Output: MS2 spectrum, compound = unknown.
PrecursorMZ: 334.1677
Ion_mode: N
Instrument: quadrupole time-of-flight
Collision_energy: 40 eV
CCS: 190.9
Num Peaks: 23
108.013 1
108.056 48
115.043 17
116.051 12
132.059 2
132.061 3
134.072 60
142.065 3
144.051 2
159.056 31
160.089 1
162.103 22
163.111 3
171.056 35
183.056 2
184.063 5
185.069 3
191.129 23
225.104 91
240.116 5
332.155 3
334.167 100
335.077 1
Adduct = [M-H]-
Formula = C19H21N5O
Groups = amide; aniline nitrogen; benzene ring; indole; piperidine
Name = N-[1-(1H-indole-6-carbonyl)piperidin-4-yl]-6-methylpyridazin-3-amine
Smiles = Cc1ccc(NC2CCN(C(=O)c3ccc4cc[nH]c4c3)CC2)nn1
